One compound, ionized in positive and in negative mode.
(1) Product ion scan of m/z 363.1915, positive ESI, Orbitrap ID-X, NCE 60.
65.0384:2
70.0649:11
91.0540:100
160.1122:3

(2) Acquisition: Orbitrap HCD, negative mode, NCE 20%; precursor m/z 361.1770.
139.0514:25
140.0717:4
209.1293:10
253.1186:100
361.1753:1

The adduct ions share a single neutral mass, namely 362.1842 from 363.1915 as [M+H]+, 362.1843 from 361.1770 as [M-H]-.
Formula	C19H26N2O5
Fragments	from the [M+H]+ precursor, 160.1122 C11H14N+, 91.0540 C7H7+, 70.0649 C4H8N+
Name	Prolylleucine
Smiles	CC(C)CC(NC(=O)C1CCCN1C(=O)OCc1ccccc1)C(=O)O
